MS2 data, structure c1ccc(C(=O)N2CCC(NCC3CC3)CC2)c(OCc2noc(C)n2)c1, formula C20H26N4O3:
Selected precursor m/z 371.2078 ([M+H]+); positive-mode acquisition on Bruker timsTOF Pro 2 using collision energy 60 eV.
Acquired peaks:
<pre>
moz = 92.0263, h = 0.07
moz = 93.0340, h = 0.11
moz = 97.0404, h = 0.09
moz = 120.0214, h = 0.06
moz = 121.0293, h = 1.00
moz = 175.0509, h = 0.02
moz = 186.0560, h = 0.03
</pre>
Collision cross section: 183.8
